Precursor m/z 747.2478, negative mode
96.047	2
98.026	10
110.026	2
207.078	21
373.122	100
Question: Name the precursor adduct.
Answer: [2M-H]-
Question: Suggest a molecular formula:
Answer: C19H19FN2O5
Question: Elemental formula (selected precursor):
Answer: C38H37F2N4O10-
Question: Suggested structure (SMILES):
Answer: O=C1CC(C(=O)NC(CC(=O)O)c2ccc(F)cc2)CN1Cc1ccco1
Question: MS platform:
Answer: Bruker timsTOF Pro 2
Question: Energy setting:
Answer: 20/40/60 eV combined
Question: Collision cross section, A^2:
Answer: 262.1
